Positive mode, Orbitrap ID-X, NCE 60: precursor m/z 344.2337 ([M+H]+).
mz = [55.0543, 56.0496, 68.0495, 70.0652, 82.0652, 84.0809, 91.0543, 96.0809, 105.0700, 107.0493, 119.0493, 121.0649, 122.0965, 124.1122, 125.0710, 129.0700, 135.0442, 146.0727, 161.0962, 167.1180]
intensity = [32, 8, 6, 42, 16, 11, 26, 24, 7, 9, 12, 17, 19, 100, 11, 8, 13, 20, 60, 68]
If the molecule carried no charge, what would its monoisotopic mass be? 343.2260
Candidate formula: C20H29N3O2
Key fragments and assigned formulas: 167.1180 C9H15N2O+; 161.0962 C11H13O+; 146.0727 C10H10O+; 124.1122 C8H14N+; 96.0809 C6H10N+; 91.0543 C7H7+; 70.0652 C4H8N+; 55.0543 C4H7+
SMILES: COc1ccc(C2CCN(C(=O)NC3CCN(C4CC4)CC3)C2)cc1
